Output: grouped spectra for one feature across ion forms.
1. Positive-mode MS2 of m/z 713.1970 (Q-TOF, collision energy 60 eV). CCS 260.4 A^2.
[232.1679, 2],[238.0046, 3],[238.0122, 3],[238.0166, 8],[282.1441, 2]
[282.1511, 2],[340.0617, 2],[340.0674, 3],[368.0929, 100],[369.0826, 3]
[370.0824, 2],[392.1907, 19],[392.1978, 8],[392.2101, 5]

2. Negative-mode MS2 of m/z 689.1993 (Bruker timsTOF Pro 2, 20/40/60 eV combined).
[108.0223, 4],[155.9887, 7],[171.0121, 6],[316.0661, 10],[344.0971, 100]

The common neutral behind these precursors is 345.1039 from 713.1970 as [2M+Na]+; 345.1033 from 689.1993 as [2M-H]-.
1. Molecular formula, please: C18H19NO4S
2. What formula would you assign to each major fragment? from the [2M+Na]+ precursor, 368.0929 C18H19NNaO4S+; 238.0166 C10H8NO4S+
3. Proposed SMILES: O=C(CS(=O)(=O)c1ccc(O)cc1)NC1(c2ccccc2)CCC1
